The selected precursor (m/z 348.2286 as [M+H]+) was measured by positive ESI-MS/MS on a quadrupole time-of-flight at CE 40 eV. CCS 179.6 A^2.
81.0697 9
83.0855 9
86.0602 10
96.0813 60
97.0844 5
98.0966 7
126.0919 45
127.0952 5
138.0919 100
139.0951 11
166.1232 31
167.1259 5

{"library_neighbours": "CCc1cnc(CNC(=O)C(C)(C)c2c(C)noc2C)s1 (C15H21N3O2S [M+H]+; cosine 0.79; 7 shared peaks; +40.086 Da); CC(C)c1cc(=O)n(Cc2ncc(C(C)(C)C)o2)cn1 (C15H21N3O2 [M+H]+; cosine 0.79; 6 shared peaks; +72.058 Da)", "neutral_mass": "347.2209", "formula": "C19H29N3O3", "precursor_ion": "C19H30N3O3+", "fragments": "166.1232 C10H16NO+, 138.0919 C8H12NO+, 126.0919 C7H12NO+, 98.0966 C6H12N+, 96.0813 C6H10N+, 86.0602 C4H8NO+, 83.0855 C6H11+, 81.0697 C6H9+", "groups": "amide", "smiles": "C1(NC(=O)C2CC2)CCC(C(=O)NC(C)(C)c2c(C)noc2C)CC1", "name": "4-cyclopropaneamido-N-[2-(3,5-dimethyl-1,2-oxazol-4-yl)propan-2-yl]cyclohexane-1-carboxamide"}
